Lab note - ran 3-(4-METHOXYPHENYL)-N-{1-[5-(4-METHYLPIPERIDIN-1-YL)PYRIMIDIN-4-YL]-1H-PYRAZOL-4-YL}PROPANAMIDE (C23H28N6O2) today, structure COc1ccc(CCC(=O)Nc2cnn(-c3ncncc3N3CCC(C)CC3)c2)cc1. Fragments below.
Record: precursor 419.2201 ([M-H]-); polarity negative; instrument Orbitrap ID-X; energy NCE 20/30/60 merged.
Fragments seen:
DOMINANT (over 30%) | 419.2184
INTERMEDIATE (5 to 30%) | 230.1391,257.1502,392.2060
